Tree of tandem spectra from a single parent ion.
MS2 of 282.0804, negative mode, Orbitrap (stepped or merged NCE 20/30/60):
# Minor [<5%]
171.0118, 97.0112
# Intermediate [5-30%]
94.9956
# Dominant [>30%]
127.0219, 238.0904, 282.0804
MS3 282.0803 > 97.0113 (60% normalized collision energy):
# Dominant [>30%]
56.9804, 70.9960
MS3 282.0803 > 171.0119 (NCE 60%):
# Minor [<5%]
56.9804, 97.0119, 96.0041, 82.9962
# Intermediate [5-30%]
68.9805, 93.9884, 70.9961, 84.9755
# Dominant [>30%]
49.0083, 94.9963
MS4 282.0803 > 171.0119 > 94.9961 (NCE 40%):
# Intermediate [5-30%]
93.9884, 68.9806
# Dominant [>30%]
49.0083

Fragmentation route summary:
C13H16NO4S- -(C8H11NO4)-> C5H5S-
Adduct	[M-H]-
Formula	C13H17NO4S
Smiles	COCc1ccsc1C(=O)N1CCCC(C(=O)O)C1
